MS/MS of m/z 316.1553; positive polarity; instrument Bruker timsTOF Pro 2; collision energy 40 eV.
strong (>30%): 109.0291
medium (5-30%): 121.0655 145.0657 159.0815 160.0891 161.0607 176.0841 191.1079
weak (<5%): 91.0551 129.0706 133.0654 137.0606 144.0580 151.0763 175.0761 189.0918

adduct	[M+H]+
formula	C18H21NO4
smiles	COc1cc(CC2CN(C(=O)c3occc3C)C2)cc(OC)c1
